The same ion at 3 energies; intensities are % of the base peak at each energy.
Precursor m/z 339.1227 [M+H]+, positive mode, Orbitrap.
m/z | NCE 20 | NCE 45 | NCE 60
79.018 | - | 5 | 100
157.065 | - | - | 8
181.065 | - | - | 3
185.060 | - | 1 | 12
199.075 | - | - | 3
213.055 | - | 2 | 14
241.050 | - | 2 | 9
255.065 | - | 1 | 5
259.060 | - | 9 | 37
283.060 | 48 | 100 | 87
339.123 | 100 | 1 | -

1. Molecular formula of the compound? C20H18O5
2. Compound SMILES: CC(C)=CCc1c(O)cc(O)c2c(=O)c(-c3ccc(O)cc3)coc12
3. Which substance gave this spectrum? Lupiwighteone
4. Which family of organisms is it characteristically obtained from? Fabaceae
